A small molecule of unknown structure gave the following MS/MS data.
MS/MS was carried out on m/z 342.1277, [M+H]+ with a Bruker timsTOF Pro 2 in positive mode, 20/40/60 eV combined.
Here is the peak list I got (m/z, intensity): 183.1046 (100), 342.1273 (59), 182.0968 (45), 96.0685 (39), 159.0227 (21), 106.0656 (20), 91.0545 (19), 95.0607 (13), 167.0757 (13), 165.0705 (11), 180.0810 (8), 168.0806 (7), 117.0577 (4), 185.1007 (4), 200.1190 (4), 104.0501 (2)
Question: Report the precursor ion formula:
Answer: C18H20N3O2S+
Question: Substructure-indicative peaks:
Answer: 91.0545 = benzyl/tropylium
Question: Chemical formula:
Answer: C18H19N3O2S
Question: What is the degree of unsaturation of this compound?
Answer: 11
Question: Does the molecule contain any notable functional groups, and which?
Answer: aniline nitrogen, sulfonamide, benzene ring, pyrazole
Question: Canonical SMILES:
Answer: Cc1n[nH]c(C)c1S(=O)(=O)Nc1ccccc1Cc1ccccc1
Question: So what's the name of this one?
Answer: N-(2-benzylphenyl)-3,5-dimethyl-1H-pyrazole-4-sulfonamide
